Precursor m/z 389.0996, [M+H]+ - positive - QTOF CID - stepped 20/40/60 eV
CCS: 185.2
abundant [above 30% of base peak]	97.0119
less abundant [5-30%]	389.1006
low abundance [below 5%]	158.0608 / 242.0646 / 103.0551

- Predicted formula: C19H20N2O3S2
- Determine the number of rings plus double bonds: 11
- Translate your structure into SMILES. O=S1(=O)CCC(N(Cc2ncc(-c3ccccc3)o2)Cc2cccs2)C1
